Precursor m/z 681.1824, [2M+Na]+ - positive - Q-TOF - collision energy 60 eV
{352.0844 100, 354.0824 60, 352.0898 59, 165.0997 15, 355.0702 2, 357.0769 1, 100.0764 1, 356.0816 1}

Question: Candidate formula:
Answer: C14H20ClN3O2S
Question: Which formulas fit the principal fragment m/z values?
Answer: 165.0997 C7H14N2NaO+
Question: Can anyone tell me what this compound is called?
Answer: 4-acetyl-N-[2-(5-chlorothiophen-2-yl)ethyl]-1,4-diazepane-1-carboxamide
Question: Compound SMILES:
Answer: c1(Cl)ccc(CCNC(=O)N2CCCN(C(C)=O)CC2)s1
